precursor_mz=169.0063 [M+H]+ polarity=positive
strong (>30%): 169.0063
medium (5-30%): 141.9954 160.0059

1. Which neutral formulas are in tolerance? C5H6ClFO3 (+0.4 ppm), C4H6FO4P (+1.5 ppm), C6H4N2O2S (-1.9 ppm)
2. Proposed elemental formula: C6H4N2O2S
3. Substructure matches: carboxylic acid, imidazole, thiazole
4. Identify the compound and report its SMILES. O=C(O)c1csc2cncn12
5. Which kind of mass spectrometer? Orbitrap ID-X
6. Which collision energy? 20% (normalized)
